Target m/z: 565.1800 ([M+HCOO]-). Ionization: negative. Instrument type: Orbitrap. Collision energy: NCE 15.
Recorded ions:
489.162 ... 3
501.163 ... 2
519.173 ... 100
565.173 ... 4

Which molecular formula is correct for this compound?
C26H27F3N2O6
Class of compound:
Organoheterocyclic compounds > Indoles and derivatives > N-alkylindoles
Proposed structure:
CC(C)(CO)c1cc2cc(NC(=O)C3(c4ccc5c(c4)OC(F)(F)O5)CC3)c(F)cc2n1CC(O)CO
Which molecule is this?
Tezacaftor
